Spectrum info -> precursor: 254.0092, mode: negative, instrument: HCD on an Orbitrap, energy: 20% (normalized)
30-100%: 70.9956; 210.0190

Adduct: [M-H]-
Candidate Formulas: C11H7F2NO2S (-0.3 ppm), C8H14ClNO2S2 (+4.0 ppm), C14H9NS2 (-4.6 ppm), C8H8F3NO3S (-4.8 ppm); 14 CHNOPSFCl formulas within 5 ppm
Formula: C11H7F2NO2S
Fragments: 210.0190 C10H6F2NS-
Smiles: O=C(O)Cc1csc(-c2ccc(F)c(F)c2)n1
